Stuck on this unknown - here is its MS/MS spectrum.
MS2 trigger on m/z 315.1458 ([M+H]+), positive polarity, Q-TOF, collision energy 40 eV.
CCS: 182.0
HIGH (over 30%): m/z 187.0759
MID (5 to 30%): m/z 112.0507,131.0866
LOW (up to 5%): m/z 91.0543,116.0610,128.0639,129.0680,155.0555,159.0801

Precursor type [M+H]+; M(neutral) = 315.1458 - 1.0073 = 314.1385 Da.
10 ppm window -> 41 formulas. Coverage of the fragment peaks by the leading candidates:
C16H18N4O3 +2.0 ppm, 100%
C11H19ClN8O +4.7 ppm, 100%
C10H19N8O2P +5.3 ppm, 100%
C9H15FN10O2 +6.9 ppm, 100%
C11H16F2N8O -9.5 ppm, 100%
Rather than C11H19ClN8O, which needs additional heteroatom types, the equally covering C16H18N4O3 is selected (+2.0 ppm, RDBE 10).
Product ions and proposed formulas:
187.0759 C12H11O2+, loss of C4H8N4O
131.0866 C10H11+, loss of C6H8N4O3
116.0610 C9H8+, loss of C7H11N4O3
112.0507 C4H6N3O+, loss of C12H13NO2
In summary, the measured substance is c1cc(C)c2c(C)c(C(=O)NCCc3n[nH]c(=O)[nH]3)oc2c1C, of composition C16H18N4O3.
